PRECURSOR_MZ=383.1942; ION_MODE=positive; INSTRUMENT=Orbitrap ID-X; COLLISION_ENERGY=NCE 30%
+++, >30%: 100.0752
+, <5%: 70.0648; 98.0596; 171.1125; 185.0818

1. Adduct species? [M+H]+
2. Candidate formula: C18H22N8O2
3. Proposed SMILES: O=C(CN1CCOCC1)N1CCN(c2nc3ccccc3n3nnnc23)CC1
